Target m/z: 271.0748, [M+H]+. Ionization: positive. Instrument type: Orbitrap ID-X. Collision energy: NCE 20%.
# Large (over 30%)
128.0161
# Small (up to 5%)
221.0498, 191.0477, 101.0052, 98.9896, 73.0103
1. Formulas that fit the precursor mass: C11H14N2O4S (+0.4 ppm), C9H8F2N6O2 (-0.6 ppm), C14H10F4O (+2.8 ppm), C6H15ClN6O2S (+3.5 ppm); 18 CHNOPSFCl formulas within 5 ppm
2. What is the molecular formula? C11H14N2O4S
3. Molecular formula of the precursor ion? C11H15N2O4S+
4. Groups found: carboxylic acid; amide; methoxy
5. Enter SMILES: COc1nscc1CN(C)C(=O)C1(C(=O)O)CC1
